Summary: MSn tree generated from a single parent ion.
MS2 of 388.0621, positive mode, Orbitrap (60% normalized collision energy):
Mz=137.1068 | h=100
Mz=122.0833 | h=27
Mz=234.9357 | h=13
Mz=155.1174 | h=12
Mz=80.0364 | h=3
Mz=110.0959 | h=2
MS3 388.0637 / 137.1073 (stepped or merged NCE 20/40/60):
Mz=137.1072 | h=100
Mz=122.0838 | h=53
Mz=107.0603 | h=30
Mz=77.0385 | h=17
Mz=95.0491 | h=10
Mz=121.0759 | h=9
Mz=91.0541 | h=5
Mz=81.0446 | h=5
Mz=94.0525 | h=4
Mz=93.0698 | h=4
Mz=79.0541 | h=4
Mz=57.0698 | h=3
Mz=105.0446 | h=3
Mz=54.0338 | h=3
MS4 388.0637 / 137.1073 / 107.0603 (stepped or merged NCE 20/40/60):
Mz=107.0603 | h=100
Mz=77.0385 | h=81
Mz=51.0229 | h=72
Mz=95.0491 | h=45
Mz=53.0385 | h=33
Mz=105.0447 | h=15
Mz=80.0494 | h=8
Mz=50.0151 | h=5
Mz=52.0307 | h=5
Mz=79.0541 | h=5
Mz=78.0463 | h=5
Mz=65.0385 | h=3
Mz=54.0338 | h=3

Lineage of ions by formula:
C13H19IN5O+, minus C5H6IN3O gives C8H13N2+, minus C2H6 gives C6H7N2+
ADDUCT	[M+H]+
FORMULA	C13H18IN5O
SMILES	Cn1ncc(I)c1C(=O)NCc1cc(C(C)(C)C)n[nH]1
NAME	N-[(5-tert-butyl-1H-pyrazol-3-yl)methyl]-4-iodo-1-methyl-1H-pyrazole-5-carboxamide
